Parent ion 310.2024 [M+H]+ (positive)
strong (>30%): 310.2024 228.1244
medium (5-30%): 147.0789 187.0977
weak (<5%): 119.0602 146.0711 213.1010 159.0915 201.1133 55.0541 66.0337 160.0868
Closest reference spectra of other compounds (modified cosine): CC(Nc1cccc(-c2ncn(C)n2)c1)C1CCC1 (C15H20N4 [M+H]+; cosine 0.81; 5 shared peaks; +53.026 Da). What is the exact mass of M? 309.1953. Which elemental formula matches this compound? C18H23N5. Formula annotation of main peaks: 228.1244 C12H14N5+. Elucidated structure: Cc1cc(C)c2c(n1)nn1c(NC3CCCCC3)cc(C)nc21. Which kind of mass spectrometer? Orbitrap ID-X, MSn scans merged into one pseudo-MS2. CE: merged NCE 20/40/60.
